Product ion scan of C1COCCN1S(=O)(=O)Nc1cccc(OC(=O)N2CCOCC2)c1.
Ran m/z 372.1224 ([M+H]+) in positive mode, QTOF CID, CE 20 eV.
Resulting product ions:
70.029 (4.5) 86.060 (8.6) 88.076 (5.8) 114.056 (91.1) 221.092 (17.9)
222.100 (57.4) 285.054 (100.0) 287.053 (6.9) 308.160 (19.3) 372.123 (31.5)
